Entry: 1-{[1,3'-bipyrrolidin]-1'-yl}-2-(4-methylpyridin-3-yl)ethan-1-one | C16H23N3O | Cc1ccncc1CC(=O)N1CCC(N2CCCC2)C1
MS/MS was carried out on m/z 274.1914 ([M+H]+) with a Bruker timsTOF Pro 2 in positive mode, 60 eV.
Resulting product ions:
BIG PEAKS [> 30 %]:
106.0657 [C7H8N+]	107.0724 [C7H9N+]	134.0603 [C8H8NO+]
MID-SIZE PEAKS [5–30 %]:
70.0657 [C4H8N+]	77.0388 [C6H5+]	78.0343 [C5H4N+]	79.0548 [C6H7+]	84.0812 [C5H10N+]
